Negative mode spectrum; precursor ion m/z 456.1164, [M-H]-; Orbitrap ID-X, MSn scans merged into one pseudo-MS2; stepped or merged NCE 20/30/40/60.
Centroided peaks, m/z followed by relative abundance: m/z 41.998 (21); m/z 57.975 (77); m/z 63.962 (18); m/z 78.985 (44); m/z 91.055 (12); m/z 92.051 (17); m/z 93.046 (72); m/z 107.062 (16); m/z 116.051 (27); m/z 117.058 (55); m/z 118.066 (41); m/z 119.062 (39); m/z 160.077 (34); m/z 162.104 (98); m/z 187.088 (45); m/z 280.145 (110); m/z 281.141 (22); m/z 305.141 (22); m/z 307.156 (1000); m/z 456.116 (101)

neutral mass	457.1242
fragments	187.088 C11H11N2O-, 162.104 C9H12N3-, 119.062 C7H7N2-, 118.066 C8H8N-, 117.058 C8H7N-, 93.046 C5H5N2-, 78.985 CH3O2S-, 57.975 CNS-
formula	C21H23N5O3S2
rdbe	13
smiles	O=C(c1ccc(NC2=NC3CS(=O)(=O)CC3S2)cc1)N1CCN(c2ccccn2)CC1
